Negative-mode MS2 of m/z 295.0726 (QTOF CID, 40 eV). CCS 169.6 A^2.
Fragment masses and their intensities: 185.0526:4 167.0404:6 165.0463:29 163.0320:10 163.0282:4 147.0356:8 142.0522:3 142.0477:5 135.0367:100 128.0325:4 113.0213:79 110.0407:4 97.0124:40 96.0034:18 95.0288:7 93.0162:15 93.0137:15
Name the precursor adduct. [M-H]-. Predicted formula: C14H14F2N2OS. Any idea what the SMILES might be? O=C(CNc1cc(F)ccc1F)NCCc1cccs1.
